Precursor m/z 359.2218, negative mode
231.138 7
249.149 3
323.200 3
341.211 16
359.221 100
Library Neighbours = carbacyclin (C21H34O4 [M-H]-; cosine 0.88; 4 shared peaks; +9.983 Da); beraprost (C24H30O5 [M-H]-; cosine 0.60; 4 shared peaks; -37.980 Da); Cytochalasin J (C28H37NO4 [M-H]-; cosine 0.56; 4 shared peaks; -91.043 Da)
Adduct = [M-H]-
Candidate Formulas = C16H33N4O3P (+0.1 ppm), C20H34F2OS (-2.1 ppm), C22H32O4 (-2.7 ppm); 13 CHNOPSFCl formulas within 5 ppm
Formula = C22H32O4
Precursor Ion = C22H31O4-
Smiles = CC(CC#CC)C(O)C=CC1C(O)CC2CC(=CCCCC(=O)O)CC21
Name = Iloprost
Instrument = Orbitrap ID-X
Collision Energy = NCE 20
